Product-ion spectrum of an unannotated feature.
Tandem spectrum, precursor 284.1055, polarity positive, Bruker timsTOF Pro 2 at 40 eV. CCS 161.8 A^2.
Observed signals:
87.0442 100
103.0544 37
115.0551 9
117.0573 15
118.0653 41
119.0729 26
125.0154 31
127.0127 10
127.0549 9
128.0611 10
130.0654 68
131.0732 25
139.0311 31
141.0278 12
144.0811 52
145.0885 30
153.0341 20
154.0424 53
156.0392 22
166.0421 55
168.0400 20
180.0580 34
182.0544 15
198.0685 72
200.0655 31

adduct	[M+H]+
formula	C14H18ClNO3
smiles	O=C(O)CCCN1CCOC(c2ccccc2Cl)C1
